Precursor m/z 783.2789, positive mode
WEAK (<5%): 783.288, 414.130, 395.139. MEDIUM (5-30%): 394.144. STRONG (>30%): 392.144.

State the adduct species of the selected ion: [2M+H]+. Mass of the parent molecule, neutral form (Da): 391.1354. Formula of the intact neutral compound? C22H21N3O2S. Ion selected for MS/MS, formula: C44H43N6O4S2+. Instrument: Bruker timsTOF Pro 2. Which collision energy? 20 eV. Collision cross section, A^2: 276.5.
